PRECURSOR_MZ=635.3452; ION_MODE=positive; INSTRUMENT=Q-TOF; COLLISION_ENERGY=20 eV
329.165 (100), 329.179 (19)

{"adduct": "[2M+Na]+", "formula": "C17H26N2OS"}
